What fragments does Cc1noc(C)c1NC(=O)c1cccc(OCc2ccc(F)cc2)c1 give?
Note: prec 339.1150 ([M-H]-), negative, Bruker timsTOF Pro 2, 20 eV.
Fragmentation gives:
**>30%** 147.0327; 188.0592; 189.0434; 230.0701; 256.0787; 339.1158
**5-30%** 92.0268; 120.0221; 146.0246; 186.0797; 187.0639; 229.0623
**<5%** 109.0410; 145.0534; 215.0451; 255.0682
